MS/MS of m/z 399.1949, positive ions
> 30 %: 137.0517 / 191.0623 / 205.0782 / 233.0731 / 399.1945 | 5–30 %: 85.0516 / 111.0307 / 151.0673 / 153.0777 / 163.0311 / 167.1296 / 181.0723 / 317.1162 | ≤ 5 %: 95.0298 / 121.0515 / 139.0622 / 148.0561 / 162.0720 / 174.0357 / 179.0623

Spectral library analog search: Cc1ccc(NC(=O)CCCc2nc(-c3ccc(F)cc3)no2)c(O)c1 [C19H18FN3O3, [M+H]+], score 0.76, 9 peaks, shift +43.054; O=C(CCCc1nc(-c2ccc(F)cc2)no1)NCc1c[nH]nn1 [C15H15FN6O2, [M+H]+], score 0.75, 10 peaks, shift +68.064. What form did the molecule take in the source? [M+H]+. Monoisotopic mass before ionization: 398.1867. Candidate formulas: C11H25F2N10O2P (+2.2 ppm), C20H23FN6O2 (+2.4 ppm), C22H29F3OS (-3.8 ppm), C18H33Cl2FN2O2 (-6.8 ppm), C14H27F5N2O5 (+9.1 ppm); 91 CHNOPSFCl formulas within 10 ppm. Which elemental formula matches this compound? C20H23FN6O2. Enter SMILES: O=C(CCCc1nc(-c2ccc(F)cc2)no1)Nc1ncn(C2CCCCC2)n1. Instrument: Bruker timsTOF Pro 2. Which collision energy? stepped 20/40/60 eV. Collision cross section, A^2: 189.5.
